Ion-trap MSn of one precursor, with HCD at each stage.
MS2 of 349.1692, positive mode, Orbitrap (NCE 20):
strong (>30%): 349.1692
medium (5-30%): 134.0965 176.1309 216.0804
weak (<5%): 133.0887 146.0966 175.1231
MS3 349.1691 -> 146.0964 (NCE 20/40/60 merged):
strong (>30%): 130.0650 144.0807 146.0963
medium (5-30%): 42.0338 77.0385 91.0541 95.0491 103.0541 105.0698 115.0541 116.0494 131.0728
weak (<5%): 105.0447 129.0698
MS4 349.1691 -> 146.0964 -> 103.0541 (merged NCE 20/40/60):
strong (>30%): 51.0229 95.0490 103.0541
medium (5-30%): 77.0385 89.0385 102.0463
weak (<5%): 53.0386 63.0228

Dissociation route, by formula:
C17H25N4O2S+ -(C7H13N3O2S)-> C10H12N+ -(C2H5N)-> C8H7+
{"adduct": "[M+H]+", "formula": "C17H24N4O2S", "smiles": "C1CN(S(=O)(=O)c2cnn(C(C)C)c2)C(c2ccccc2)CN1C"}
